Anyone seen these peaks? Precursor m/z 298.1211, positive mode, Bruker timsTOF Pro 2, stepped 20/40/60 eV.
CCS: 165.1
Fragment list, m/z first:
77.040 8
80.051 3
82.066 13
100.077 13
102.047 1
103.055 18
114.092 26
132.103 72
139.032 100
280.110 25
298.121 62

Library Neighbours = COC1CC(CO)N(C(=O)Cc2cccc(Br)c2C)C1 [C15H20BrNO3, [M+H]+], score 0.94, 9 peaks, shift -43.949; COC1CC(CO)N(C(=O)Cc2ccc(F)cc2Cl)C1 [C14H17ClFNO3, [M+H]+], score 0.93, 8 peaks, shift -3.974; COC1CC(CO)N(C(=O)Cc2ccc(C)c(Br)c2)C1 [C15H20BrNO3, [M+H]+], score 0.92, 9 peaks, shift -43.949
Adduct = [M+H]+
Candidate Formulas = C15H20ClNO3 (+2.2 ppm), C21H15NO (-5.2 ppm), C11H24NO4PS (-8.6 ppm); 32 CHNOPSFCl formulas within 10 ppm
Formula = C15H20ClNO3
Smiles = O=C(Cc1cccc(C)c1Cl)N1CC(OC)CC1CO
